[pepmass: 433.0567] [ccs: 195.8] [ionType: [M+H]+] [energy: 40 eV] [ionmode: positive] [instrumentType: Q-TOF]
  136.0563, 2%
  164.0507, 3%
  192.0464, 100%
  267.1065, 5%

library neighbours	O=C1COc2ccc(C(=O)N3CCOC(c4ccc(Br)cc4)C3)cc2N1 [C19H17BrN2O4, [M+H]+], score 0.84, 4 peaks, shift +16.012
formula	C20H18BrFN2O3
smiles	O=C1CCc2cc(C(=O)N3CCOC(c4ccccc4Br)C3)c(F)cc2N1
